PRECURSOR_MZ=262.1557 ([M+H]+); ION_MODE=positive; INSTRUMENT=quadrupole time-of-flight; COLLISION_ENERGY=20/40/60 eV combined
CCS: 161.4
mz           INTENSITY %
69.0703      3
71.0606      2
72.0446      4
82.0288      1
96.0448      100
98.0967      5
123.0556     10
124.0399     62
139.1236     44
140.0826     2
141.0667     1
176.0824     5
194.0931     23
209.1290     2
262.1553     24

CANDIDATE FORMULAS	C11H20FN3O3 (-1.7 ppm), C14H19N3O2 (+2.7 ppm), C9H19F4N3O (+7.7 ppm); 8 CHNOPSFCl formulas within 10 ppm
FORMULA	C14H19N3O2
PRECURSOR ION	C14H20N3O2+
FRAGMENTS	194.0931 C9H12N3O2+, 176.0824 C9H10N3O+, 139.1236 C8H15N2+, 124.0399 C6H6NO2+, 123.0556 C6H7N2O+, 98.0967 C6H12N+, 96.0448 C5H6NO+
SMILES	Cc1cc(CC(=O)N(CCC#N)CC2CCC2)no1
NAME	N-(2-cyanoethyl)-N-(cyclobutylmethyl)-2-(5-methyl-1,2-oxazol-3-yl)acetamide
